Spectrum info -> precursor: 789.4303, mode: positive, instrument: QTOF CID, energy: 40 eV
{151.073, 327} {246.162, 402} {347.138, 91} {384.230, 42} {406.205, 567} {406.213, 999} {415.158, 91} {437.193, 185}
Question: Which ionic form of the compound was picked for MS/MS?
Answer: [2M+Na]+
Question: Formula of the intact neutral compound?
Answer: C22H29N3O3
Question: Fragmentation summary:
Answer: 347.138 C19H20N2NaO3+; 246.162 C14H20N3O+
Question: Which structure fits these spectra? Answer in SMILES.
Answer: COc1ccc(CN(CC2CCC2)C(=O)C2CC2c2cnn(C)c2)c(OC)c1
